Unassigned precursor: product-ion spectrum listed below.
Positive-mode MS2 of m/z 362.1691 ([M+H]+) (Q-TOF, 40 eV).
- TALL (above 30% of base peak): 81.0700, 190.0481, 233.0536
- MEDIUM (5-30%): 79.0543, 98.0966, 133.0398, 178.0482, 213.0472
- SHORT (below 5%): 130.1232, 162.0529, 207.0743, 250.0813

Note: [M+H]+ assumed; M = 362.1691 - 1.0073 = 361.1618 Da.
Mass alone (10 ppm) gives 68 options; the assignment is C16H22F3N3O3, error +1.4 ppm, RDBE 6.
Fragment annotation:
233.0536 C9H8F3N2O2+, loss of C7H15NO
213.0472 C9H7F2N2O2+, loss of C7H16FNO
190.0481 C8H7F3NO+, loss of C8H16N2O2
178.0482 C7H7F3NO+, loss of C9H16N2O2
162.0529 C7H7F3N+, loss of C9H16N2O3
133.0398 C7H5N2O+, loss of C9H18F3NO2
98.0966 C6H12N+, loss of C10H11F3N2O3
81.0700 C6H9+, loss of C10H14F3N3O3
79.0543 C6H7+, loss of C10H16F3N3O3
Fragment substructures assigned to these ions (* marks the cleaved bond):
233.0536 *C(=O)NCc1ccc(OCC(F)(F)F)nc1
190.0481 *Cc1ccc(OCC(F)(F)F)nc1
178.0482 *c1ccc(OCC(F)(F)F)nc1
133.0398 *C(=O)NCc1ccc(*)nc1
Best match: 3-(4-methoxycyclohexyl)-1-{[6-(2,2,2-trifluoroethoxy)pyridin-3-yl]methyl}urea (C16H22F3N3O3), SMILES COC1CCC(NC(=O)NCc2ccc(OCC(F)(F)F)nc2)CC1
